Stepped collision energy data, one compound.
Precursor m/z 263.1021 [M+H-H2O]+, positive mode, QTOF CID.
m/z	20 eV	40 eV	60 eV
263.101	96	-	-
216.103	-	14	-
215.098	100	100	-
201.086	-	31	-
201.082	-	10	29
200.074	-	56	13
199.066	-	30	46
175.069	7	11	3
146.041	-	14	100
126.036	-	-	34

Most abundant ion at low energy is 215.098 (C13H12FN2+); at high energy it is 146.041 (C9H5FN+).
1. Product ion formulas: 215.098 C13H12FN2+, 201.082 C12H10FN2+, 200.074 C12H9FN2+, 199.066 C12H8FN2+, 146.041 C9H5FN+
2. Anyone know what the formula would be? C14H17FN2OS
3. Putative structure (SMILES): CSCC(C)(O)CNc1ccc2ccc(F)cc2n1
